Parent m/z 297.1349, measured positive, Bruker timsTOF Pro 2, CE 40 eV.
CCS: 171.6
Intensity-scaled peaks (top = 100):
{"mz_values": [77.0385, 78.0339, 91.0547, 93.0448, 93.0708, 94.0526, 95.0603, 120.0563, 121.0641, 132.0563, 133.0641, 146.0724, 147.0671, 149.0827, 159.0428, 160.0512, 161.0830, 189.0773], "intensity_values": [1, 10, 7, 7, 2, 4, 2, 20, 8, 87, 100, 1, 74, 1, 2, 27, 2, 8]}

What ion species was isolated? [M+H]+. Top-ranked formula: C16H16N4O2. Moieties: amide, benzene ring, pyridine. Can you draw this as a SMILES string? Cc1cccc(OCC(=O)NCc2nnc3ccccn23)c1. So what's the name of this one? 2-(3-methylphenoxy)-N-({[1,2,4]triazolo[4,3-a]pyridin-3-yl}methyl)acetamide.
